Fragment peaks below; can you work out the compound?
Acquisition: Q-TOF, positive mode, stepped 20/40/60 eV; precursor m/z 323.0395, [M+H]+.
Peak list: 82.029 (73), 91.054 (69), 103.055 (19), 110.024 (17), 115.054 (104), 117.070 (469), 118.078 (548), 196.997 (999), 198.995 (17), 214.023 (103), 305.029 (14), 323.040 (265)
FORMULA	C14H15BrN2O2
SMILES	n1occc1CC(=O)NCCc1cccc(Br)c1C
